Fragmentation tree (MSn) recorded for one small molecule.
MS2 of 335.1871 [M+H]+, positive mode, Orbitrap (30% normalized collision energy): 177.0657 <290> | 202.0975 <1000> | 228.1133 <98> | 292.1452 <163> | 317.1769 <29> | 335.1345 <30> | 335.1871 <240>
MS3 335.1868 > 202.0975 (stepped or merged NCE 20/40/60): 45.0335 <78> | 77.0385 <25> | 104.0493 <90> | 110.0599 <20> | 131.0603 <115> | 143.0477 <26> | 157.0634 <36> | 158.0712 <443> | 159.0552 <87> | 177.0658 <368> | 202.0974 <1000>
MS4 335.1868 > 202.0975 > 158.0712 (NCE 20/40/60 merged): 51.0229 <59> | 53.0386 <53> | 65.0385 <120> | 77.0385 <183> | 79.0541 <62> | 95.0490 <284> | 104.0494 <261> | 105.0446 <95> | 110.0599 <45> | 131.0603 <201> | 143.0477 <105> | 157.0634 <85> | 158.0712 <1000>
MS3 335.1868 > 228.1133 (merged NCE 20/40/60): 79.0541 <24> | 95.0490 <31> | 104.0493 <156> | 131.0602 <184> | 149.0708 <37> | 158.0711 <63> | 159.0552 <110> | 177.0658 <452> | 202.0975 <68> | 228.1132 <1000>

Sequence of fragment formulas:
C20H23N4O+ -(C9H11N)-> C11H12N3O+ -(C2H4O)-> C9H8N3+
C20H23N4O+ -(C7H9N)-> C13H14N3O+
Question: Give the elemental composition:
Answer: C20H22N4O
Question: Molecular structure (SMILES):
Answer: Cc1ccc2nc(C(=O)N3CCN(c4ccccc4C)CC3)cn2c1
Question: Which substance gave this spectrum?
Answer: 1-{6-METHYLIMIDAZO[1,2-A]PYRIDINE-2-CARBONYL}-4-(2-METHYLPHENYL)PIPERAZINE
